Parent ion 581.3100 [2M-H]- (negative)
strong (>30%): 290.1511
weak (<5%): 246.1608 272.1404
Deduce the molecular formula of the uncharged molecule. C15H21N3O3. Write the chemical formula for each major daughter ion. 290.1511 C15H20N3O3-, 272.1404 C15H18N3O2-, 246.1608 C14H20N3O-. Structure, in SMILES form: c1(C(=O)N2CCCC(CCC(=O)O)C2)cc(C2CC2)[nH]n1. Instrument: Bruker timsTOF Pro 2. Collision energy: 40 eV. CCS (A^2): 234.8.
